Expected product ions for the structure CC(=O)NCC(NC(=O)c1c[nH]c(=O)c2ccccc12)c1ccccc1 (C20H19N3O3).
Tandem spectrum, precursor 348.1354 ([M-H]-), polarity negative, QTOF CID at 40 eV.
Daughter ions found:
Ion m/z	Relative
143.038	17
144.046	100
169.041	5
171.032	7
186.056	3
234.093	4
271.088	3
277.098	4
